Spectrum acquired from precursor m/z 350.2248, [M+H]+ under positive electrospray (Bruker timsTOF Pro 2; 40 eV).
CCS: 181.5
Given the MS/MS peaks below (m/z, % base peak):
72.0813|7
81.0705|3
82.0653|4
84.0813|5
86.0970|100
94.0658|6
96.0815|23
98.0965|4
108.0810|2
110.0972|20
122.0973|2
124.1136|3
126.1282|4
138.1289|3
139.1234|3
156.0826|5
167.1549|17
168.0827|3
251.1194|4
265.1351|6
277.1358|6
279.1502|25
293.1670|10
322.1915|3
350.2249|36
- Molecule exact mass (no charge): 349.2166
- Precursor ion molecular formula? C19H29FN3O2+
- Main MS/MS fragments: 293.1670 C16H22FN2O2+, 279.1502 C15H20FN2O2+, 265.1351 C14H18FN2O2+, 167.1549 C10H19N2+, 110.0972 C7H12N+, 96.0815 C6H10N+, 86.0970 C5H12N+, 72.0813 C4H10N+
- Any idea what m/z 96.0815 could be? C6H10N+
- The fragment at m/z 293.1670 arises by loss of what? C3H7N
- Which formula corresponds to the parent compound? C19H28FN3O2
- Unsaturation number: 7
- Functional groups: amide, tertiary amine, benzene ring, pyrrolidine, aryl fluoride
- Output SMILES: CCN1CCC2CCC(C1)N2CC(=O)NCCOc1cccc(F)c1
